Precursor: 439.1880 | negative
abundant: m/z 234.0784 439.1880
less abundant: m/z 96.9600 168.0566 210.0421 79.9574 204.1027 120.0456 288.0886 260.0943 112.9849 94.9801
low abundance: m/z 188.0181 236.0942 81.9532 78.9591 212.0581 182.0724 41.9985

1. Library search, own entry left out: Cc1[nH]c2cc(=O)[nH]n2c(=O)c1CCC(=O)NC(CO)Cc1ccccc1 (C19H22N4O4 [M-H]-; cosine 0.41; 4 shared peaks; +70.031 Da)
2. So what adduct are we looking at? [M-H]-
3. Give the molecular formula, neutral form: C25H24N6O2
4. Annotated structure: c1cc(CNC(=O)CCc2nnc3c4cc(-c5ccccc5)nn4ccn23)cc(OCC)c1
5. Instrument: Orbitrap ID-X, MSn scans merged into one pseudo-MS2
6. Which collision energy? stepped or merged NCE 20/40/45/60
